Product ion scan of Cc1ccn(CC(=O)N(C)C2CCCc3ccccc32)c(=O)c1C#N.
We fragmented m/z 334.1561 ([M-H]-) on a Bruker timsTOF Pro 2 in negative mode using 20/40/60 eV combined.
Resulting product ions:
mz,intensity,formula
104.0384,3,C6H4N2-
118.0292,12,C7H4NO-
132.0330,49,C7H4N2O-
145.0411,57,C8H5N2O-
173.0356,43,C9H5N2O2-
334.1563,100,C20H20N3O2-
